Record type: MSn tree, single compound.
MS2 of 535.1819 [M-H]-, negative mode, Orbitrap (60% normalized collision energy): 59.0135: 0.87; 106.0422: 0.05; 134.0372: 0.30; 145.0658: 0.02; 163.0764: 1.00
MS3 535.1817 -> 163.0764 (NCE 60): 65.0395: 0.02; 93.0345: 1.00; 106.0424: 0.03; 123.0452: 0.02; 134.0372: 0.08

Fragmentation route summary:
C26H31O12- -(C16H20O10)-> C10H11O2-
1. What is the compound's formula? C26H32O12
2. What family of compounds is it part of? Organic oxygen compounds > Organooxygen compounds > Carbohydrates and carbohydrate conjugates
3. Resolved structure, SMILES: CC(=O)OC(C)C(O)(Cc1ccc(O)cc1)C(=O)OCc1ccc(OC2OC(CO)C(O)C(O)C2O)cc1
